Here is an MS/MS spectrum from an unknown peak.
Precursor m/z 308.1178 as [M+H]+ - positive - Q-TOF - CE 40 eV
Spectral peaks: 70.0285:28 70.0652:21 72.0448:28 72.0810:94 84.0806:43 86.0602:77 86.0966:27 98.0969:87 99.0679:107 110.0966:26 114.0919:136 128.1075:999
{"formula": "C13H17N5O2S", "rdbe": "8", "smiles": "CCC1CN(C(=O)Cn2nnc(-c3cccs3)n2)CCO1"}
